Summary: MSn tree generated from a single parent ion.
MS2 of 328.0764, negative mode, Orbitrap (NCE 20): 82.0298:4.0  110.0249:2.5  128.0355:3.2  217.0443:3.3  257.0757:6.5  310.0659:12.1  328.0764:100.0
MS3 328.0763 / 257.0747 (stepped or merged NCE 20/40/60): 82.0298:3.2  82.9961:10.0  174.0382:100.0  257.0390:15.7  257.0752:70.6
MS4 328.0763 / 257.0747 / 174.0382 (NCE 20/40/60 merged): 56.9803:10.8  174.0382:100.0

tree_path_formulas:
C16H14N3O3S-, minus C2HNO2 gives C14H13N2OS-, minus C4H5NO gives C10H8NS-
{"adduct": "[M-H]-", "formula": "C16H15N3O3S", "smiles": "Cc1nc(-c2cccs2)ccc1C(=O)NC1CCC(=O)NC1=O"}
